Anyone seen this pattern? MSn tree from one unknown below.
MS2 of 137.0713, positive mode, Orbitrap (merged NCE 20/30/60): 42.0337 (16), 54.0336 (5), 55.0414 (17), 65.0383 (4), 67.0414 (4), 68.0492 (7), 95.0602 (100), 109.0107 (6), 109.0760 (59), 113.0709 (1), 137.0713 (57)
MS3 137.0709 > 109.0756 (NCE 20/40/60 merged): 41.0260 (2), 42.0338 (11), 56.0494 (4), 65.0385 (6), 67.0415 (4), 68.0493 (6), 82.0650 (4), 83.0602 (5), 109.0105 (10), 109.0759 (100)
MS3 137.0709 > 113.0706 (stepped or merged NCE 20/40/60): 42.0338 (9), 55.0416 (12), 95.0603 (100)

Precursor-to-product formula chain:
C7H9N2O+ -(CO)-> C6H9N2+
C7H9N2O+ -(C2)-> C5H9N2O+
Which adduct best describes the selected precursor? [M+H-H2O]+
Top-ranked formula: C7H10N2O2
Canonical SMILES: Cn1ccc(CCC(=O)O)n1
